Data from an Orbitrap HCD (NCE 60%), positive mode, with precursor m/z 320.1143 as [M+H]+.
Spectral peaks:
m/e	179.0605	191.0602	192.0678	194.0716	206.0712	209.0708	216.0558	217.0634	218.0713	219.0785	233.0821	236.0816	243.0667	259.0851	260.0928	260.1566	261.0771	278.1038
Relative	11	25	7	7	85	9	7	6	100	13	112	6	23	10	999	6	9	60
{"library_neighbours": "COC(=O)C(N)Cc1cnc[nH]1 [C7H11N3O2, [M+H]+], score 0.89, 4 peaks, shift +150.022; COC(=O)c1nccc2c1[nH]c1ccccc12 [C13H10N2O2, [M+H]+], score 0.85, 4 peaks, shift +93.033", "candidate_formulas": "C17H13N5O2 (+0.3 ppm), C10H18F4N3O2P (-0.8 ppm), C14H14FN5O3 (-3.3 ppm), C16H17NO6 (+4.5 ppm); 26 CHNOPSFCl formulas within 5 ppm", "formula": "C17H13N5O2", "precursor_ion": "C17H14N5O2+", "rdbe": "14", "smiles": "n1c(C(=O)OC)cc2c([nH]c3ccccc32)c1-c1ccnc(N)n1"}
